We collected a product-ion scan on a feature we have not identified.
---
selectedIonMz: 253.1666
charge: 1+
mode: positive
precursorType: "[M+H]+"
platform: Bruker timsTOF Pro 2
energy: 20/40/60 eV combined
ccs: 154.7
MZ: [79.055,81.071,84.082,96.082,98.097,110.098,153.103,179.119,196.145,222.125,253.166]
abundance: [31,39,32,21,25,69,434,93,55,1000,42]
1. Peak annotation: 222.125 C11H16N3O2+, 179.119 C10H15N2O+, 153.103 C8H13N2O+
2. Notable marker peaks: 84.082 = tetrahydropyridinium (piperidine type)
3. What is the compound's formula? C12H20N4O2
4. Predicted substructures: tertiary amine; urea; piperidine
5. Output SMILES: CNC(=O)NCC1CCCCN1Cc1ccon1
